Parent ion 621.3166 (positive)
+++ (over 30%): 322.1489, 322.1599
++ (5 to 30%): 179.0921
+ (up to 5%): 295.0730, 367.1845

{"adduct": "[2M+Na]+", "formula": "C17H21N3O2", "instrument": "Bruker timsTOF Pro 2", "collision_energy": "40 eV", "ccs": "251.6"}
